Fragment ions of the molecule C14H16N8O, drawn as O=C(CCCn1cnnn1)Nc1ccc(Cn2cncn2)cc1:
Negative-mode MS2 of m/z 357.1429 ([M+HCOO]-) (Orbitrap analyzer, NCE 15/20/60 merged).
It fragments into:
> 30 %:
311.1364 [C14H15N8O-], 68.0248 [C2H2N3-], 69.0200 [CHN4-]
5–30 %:
109.0401, 283.1302
